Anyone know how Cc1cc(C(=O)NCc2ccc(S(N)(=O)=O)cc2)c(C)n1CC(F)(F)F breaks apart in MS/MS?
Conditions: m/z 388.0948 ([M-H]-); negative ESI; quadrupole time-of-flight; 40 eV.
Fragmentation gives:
Abundant, 30-100%:
348.084 [C16H15FN3O3S-] 280.111 211.019 179.063 169.020 163.052 162.067 156.013 [C6H6NO2S-] 136.057 [C8H7FN-] 135.057 [C7H7N2O-]
Less abundant, 5-30%:
368.089 [C16H16F2N3O3S-] 328.077 [C16H14N3O3S-] 264.115 159.056 148.028 116.051 [C8H6N-]
